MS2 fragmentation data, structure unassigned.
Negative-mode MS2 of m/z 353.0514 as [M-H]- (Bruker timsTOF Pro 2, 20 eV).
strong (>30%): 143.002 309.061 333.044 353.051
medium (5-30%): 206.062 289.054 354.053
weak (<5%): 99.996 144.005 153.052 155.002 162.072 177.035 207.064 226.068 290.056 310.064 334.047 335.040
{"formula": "C16H13ClF2N2O3", "smiles": "O=C(O)C1CN(C(=O)c2cc(Cl)c[nH]2)CC1c1ccc(F)cc1F"}
